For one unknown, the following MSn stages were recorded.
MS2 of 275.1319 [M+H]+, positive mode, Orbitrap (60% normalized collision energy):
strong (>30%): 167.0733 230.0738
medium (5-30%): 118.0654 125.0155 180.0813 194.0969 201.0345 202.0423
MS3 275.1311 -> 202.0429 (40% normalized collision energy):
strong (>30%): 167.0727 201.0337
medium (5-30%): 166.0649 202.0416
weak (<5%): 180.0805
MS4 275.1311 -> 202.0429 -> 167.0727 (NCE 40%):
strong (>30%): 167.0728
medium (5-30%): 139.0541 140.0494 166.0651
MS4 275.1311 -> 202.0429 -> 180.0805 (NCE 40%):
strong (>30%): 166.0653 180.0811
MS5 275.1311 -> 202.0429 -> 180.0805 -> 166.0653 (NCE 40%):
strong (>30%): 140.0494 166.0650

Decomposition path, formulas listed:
C16H20ClN2+ -(C4H11N)-> C12H9ClN+ -(Cl)-> C12H9N+
1. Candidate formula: C16H19ClN2
2. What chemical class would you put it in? Organoheterocyclic compounds > Pyridines and derivatives > Pheniramines
3. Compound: Dexchlorpheniramine
4. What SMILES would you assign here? c1(C(CCN(C)C)c2ccccn2)ccc(Cl)cc1
